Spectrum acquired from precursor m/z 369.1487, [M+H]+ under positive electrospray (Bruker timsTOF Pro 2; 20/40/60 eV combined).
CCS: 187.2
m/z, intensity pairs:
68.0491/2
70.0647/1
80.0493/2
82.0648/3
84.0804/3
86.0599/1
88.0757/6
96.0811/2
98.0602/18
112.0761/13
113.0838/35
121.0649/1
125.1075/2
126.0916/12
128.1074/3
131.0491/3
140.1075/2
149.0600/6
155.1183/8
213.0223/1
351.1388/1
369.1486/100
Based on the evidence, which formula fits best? C17H24N2O5S
Can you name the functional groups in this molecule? carboxylic acid, tertiary amine, sulfonamide, benzene ring, piperidine, morpholine
Structural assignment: Cc1cc(C)c(S(=O)(=O)N2CCC3OCCN(C)C3C2)cc1C(=O)O
